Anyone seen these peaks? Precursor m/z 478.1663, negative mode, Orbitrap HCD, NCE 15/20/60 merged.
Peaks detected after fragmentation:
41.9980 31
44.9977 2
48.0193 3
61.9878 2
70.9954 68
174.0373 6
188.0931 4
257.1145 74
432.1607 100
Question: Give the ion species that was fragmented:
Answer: [M+HCOO]-
Question: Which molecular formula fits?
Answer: C22H23N7OS
Question: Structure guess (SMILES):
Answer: Cc1cc(C)n(-c2cc(NCCNC(=O)c3sc(-c4ccccc4)nc3C)ncn2)n1
